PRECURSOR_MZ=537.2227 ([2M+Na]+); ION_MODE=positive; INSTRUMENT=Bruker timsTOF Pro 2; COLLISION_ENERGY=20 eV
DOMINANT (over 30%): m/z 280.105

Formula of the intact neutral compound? C14H15N3O2.
